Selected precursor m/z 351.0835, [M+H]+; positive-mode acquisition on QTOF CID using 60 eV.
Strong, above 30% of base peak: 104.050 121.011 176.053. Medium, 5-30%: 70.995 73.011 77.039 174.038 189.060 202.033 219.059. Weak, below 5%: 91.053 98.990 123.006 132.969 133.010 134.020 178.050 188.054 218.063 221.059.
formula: C16H18N2O3S2
smiles: Cc1nc(-c2ccccc2)sc1C(=O)NC1(C)CCS(=O)(=O)C1
name: 4-methyl-N-(3-methyl-1,1-dioxo-1lambda6-thiolan-3-yl)-2-phenyl-1,3-thiazole-5-carboxamide
